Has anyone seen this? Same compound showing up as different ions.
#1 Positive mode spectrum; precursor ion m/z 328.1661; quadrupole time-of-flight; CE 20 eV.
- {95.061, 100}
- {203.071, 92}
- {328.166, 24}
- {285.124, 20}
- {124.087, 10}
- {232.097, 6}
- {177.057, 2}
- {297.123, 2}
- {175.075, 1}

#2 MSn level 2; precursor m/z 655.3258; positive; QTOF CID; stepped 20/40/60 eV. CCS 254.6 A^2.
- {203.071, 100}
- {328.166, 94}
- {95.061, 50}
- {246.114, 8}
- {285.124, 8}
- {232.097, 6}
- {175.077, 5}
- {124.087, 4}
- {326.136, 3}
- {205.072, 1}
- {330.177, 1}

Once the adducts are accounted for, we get 327.1588 from 328.1661 as [M+H]+, 327.1593 from 655.3258 as [2M+H]+.
What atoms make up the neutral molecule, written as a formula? C18H21N3O3. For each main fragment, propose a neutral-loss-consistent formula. from the [M+H]+ precursor, 232.097 C13H14NO3+, 203.071 C12H11O3+, 124.087 C6H10N3+, 95.061 C5H7N2+. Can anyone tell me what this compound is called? 6-ethoxy-N-methyl-N-[(1-methyl-1H-pyrazol-4-yl)methyl]-2H-chromene-3-carboxamide. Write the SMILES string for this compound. CCOc1ccc2c(c1)C=C(C(=O)N(C)Cc1cnn(C)c1)CO2.
